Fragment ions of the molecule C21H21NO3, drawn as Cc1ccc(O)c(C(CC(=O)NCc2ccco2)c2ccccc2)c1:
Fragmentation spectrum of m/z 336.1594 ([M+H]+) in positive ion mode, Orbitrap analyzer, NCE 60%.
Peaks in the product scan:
- Small, up to 5%: 182.0724 [C13H10O+] / 179.0853 [C14H11+] / 161.0595 [C10H9O2+] / 157.0645 / 105.0694 [C8H9+] / 105.0330 [C7H5O+]
- Medium, 5 to 30%: 197.0959 [C14H13O+] / 53.0383 [C4H5+]
- Large, over 30%: 81.0331 [C5H5O+]
